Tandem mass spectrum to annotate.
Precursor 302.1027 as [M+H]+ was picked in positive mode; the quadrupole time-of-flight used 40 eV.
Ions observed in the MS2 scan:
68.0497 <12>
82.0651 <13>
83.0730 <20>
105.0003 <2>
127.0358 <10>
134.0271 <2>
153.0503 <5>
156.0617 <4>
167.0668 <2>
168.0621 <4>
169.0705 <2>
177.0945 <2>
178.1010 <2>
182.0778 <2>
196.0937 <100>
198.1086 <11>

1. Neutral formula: C14H17F2NO2S
2. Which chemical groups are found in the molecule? sulfonamide; benzene ring; piperidine; aryl fluoride
3. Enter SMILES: O=S(=O)(C1CC1)N1CCC(c2c(F)cccc2F)CC1
